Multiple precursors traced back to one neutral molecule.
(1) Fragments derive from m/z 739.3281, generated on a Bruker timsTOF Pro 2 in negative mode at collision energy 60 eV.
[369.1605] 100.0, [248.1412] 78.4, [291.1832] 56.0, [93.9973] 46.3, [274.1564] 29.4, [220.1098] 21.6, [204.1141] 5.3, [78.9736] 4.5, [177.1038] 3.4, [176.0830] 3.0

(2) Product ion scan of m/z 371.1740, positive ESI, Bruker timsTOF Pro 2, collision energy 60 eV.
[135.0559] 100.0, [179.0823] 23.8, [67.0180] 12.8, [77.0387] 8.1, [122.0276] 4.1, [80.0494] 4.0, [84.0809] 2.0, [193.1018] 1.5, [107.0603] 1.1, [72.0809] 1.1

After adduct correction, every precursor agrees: 370.1677 from 739.3281 as [2M-H]-, 370.1667 from 371.1740 as [M+H]+.
formula	C16H26N4O4S
fragments	from the [M+H]+ precursor, 179.0823 C9H11N2O2+, 135.0559 C7H7N2O+, 122.0276 C3H8NO2S+, 80.0494 C5H6N+, 67.0180 C4H3O+
smiles	CC1Cc2c(C(=O)N3CCN(S(C)(=O)=O)C(C)(C)C3)n[nH]c2C(C)O1
